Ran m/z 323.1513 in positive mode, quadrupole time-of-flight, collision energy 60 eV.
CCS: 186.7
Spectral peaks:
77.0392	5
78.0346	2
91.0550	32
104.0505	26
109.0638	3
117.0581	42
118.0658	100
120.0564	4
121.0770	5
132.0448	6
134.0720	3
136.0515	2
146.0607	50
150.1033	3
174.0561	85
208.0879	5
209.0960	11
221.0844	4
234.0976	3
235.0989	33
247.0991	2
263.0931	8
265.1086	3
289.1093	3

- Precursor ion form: [M+H]+
- Which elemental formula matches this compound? C18H18N4O2
- Which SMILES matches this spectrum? O=C1CCc2cc(C(=O)Nc3cnccc3NC3CC3)ccc2N1
- Any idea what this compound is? N-[4-(cyclopropylamino)pyridin-3-yl]-2-oxo-1,2,3,4-tetrahydroquinoline-6-carboxamide
